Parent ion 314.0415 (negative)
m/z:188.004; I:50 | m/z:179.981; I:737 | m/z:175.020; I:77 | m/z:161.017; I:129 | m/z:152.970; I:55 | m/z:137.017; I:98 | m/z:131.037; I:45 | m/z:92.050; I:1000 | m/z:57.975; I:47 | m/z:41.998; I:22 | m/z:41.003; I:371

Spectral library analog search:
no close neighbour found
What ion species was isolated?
[M-H]-
Mass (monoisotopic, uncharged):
315.0500
Formulas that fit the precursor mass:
C17H14ClNOS (+1.0 ppm), C10H5F4N7O (-1.3 ppm), C7H14F5N3OS2 (-3.4 ppm), C12H9ClF3N5 (-3.4 ppm), C15H13N3OS2 (-3.9 ppm); 35 CHNOPSFCl formulas within 5 ppm
Elemental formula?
C15H13N3OS2
functional_groups:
amide, thioether, benzene ring
Compound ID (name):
2-[(2,1,3-benzothiadiazol-5-ylmethyl)sulfanyl]-N-phenylacetamide
SMILES:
n1snc2cc(CSCC(=O)Nc3ccccc3)ccc12
Instrument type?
Orbitrap ID-X
CE:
NCE 60
